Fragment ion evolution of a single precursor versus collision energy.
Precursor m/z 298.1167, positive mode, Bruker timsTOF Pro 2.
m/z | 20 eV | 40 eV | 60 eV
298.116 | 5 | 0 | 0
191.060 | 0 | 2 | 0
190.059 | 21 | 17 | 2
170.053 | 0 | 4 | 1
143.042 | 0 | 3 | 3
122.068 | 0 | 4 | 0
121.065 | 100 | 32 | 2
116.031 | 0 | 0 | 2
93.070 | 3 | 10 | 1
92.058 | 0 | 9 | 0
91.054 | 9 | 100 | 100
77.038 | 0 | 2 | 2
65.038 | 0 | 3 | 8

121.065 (C8H9O+) dominates at low energy and 91.054 (C7H7+) at high energy.
ADDUCT	[M+H]+
FRAGMENTS	190.059 C7H7F3N3+; 121.065 C8H9O+; 91.054 C7H7+
FORMULA	C14H14F3N3O
SMILES	COc1ccccc1CNc1nc(C)cc(C(F)(F)F)n1
